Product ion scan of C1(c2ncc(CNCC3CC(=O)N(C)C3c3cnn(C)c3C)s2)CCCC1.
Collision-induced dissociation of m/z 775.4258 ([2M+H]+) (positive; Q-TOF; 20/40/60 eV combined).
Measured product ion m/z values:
{98.0060, 4.2} "C4H4NS+" | {154.0685, 2.5} "C8H12NS+" | {166.0694, 49.2} "C9H12NS+" | {194.1292, 15.8} "C10H16N3O+" | {195.0959, 14.0} "C10H15N2S+" | {223.1583, 2.2} | {388.2168, 100.0} "C20H30N5OS+"
CCS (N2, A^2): 284.1
